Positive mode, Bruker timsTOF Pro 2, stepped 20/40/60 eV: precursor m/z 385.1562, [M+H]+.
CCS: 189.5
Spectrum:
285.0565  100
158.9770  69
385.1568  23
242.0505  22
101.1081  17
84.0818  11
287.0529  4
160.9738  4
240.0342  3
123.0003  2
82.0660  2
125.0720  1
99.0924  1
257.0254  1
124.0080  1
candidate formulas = C18H26Cl2N4O (+1.4 ppm), C24H20N2O3 (+4.0 ppm), C12H20F4N8S (+5.6 ppm), C17H27ClF2O5 (-6.7 ppm); 115 CHNOPSFCl formulas within 10 ppm
formula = C18H26Cl2N4O
smiles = NC1CCCN(C(=O)NC2CCN(Cc3cc(Cl)cc(Cl)c3)CC2)C1
